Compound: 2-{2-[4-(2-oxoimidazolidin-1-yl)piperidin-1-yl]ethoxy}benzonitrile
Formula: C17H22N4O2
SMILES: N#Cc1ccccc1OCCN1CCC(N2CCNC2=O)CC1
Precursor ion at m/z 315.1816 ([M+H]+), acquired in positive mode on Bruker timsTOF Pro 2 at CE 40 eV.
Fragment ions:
82.0662 9 C5H8N+
83.0741 27 C5H9N+
87.0565 3 C3H7N2O+
96.0819 47 C6H10N+
110.0974 12 C7H12N+
111.1051 54 C7H13N+
119.0500 4 C8H7O+
125.0718 36 C6H9N2O+
146.0609 38 C9H8NO+
153.1028 18 C8H13N2O+
175.0873 88 C10H11N2O+
187.0875 3 C11H11N2O+
201.1035 12 C12H13N2O+
227.1190 10 C14H15N2O+
229.1344 100 C14H17N2O+
315.1820 5 C17H23N4O2+
Ion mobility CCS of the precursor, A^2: 169.7
